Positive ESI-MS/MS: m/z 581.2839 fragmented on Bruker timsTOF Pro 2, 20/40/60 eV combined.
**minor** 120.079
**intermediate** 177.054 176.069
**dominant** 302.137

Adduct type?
[2M+Na]+
Formula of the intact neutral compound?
C15H21NO4
Note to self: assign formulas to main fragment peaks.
302.137 C15H21NNaO4+, 177.054 C10H9O3+, 176.069 C8H11NNaO2+
Functional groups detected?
carboxylic acid, amide, furan
Connectivity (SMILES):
CCc1oc(C(=O)NC2(C(=O)O)CCCCC2)cc1C
